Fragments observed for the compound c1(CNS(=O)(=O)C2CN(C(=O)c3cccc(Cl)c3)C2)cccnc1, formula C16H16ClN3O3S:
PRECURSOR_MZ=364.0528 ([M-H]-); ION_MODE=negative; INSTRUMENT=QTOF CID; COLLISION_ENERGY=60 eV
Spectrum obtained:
63.963:54 64.971:83 78.035:100 111.000:12 117.047:8 118.029:5 153.013:7 205.017:3
